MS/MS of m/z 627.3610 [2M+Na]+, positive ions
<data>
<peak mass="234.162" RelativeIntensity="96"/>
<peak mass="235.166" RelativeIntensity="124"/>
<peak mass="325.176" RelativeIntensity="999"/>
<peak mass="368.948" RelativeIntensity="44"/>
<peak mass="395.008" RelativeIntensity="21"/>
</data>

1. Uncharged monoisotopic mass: 302.1855
2. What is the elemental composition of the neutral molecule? C15H22N6O
3. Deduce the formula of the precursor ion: C30H44N12NaO2+
4. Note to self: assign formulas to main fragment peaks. 325.176 C15H22N6NaO+; 235.166 C11H19N6+; 234.162 C13H20N3O+
5. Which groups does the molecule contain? amide, pyrrolidine, pyrazole
6. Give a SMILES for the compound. C1CC(Cn2ccnn2)N(C(=O)Cc2c(C)nn(C)c2C)C1
7. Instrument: Bruker timsTOF Pro 2
8. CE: 60 eV
9. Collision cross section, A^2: 229.5
